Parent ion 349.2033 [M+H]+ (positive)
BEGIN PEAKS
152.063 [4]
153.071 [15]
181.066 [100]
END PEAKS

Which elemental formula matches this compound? C21H24N4O. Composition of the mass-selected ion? C21H25N4O+. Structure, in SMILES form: CN(C)C(CNC(=O)c1ccc(-c2ccccc2)cc1)c1cnn(C)c1. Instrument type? Bruker timsTOF Pro 2. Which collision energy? 40 eV. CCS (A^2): 195.9.
